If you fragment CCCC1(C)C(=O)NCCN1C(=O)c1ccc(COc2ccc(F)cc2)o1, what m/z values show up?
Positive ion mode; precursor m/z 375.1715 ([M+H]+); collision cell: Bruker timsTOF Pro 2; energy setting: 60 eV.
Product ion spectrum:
abundant at m/z 108.021 151.064.
less abundant at m/z 80.026 107.050 108.058 122.061.
low abundance at m/z 86.096 115.055.
Collision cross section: 187.8
